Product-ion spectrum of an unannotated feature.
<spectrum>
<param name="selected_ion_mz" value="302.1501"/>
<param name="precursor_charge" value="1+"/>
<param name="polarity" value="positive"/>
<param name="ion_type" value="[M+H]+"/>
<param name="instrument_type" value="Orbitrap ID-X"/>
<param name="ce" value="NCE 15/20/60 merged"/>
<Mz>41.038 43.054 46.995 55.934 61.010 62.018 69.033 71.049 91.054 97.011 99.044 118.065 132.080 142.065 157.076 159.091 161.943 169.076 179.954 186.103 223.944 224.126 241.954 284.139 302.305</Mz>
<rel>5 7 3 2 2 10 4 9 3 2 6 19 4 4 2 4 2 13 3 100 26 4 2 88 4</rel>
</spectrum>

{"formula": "C16H19N3O3", "smiles": "O=C(NCC(O)c1ccc(-n2cccn2)cc1)C1CCOC1"}
